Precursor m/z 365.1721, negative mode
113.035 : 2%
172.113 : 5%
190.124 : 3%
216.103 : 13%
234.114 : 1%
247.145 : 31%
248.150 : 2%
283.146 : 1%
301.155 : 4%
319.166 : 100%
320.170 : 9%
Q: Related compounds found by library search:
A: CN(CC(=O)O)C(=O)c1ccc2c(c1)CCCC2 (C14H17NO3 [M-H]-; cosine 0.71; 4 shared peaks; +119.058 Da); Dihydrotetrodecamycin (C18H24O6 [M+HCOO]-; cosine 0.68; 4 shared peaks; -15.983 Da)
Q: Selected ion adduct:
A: [M+HCOO]-
Q: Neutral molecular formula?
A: C17H24N2O4
Q: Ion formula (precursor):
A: C18H25N2O6-
Q: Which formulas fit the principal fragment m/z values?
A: 319.166 C17H23N2O4-; 301.155 C17H21N2O3-; 247.145 C14H19N2O2-; 216.103 C13H14NO2-; 172.113 C12H14N-
Q: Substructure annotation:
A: amide, alcohol, benzene ring, pyrrolidine
Q: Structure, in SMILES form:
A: CC(C)(C)c1ccc(C(=O)NCC(=O)N2CC(O)C(O)C2)cc1
Q: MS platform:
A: Bruker timsTOF Pro 2
Q: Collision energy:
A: stepped 20/40/60 eV
Q: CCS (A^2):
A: 199.8
